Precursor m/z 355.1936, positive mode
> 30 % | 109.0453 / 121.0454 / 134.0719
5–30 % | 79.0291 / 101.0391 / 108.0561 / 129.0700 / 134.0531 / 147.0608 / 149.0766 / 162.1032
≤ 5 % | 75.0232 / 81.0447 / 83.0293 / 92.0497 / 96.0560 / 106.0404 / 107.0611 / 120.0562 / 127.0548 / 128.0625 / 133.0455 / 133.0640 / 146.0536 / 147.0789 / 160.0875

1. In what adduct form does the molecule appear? [M+H]+
2. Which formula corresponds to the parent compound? C20H23FN4O
3. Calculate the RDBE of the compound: 11
4. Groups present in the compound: amide, benzene ring, piperidine, pyrimidine, aryl fluoride
5. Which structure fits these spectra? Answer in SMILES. C1CCC1(C(=O)NC1CCCN(c2ncccn2)C1)c1cccc(F)c1
6. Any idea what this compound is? 1-(3-fluorophenyl)-N-[1-(pyrimidin-2-yl)piperidin-3-yl]cyclobutane-1-carboxamide
7. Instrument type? Bruker timsTOF Pro 2
8. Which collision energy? 60 eV
9. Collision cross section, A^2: 176.9
